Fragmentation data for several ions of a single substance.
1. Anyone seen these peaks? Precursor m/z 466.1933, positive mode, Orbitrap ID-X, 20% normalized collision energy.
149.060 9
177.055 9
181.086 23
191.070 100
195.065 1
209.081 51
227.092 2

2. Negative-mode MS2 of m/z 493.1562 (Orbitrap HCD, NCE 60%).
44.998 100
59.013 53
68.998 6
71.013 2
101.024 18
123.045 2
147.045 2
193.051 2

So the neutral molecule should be 448.1595 from 466.1933 as [M+NH4]+; 448.1580 from 493.1562 as [M+HCOO]-.
1. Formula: C19H28O12
2. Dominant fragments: from the [M+NH4]+ precursor, 209.081 C11H13O4+, 191.070 C11H11O3+, 181.086 C10H13O3+, 177.055 C10H9O3+, 149.060 C9H9O2+
3. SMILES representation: COC(=O)C1=COC(OC2OC(CO)C(O)C(O)C2O)C2C1C(O)CC2(C)OC(C)=O
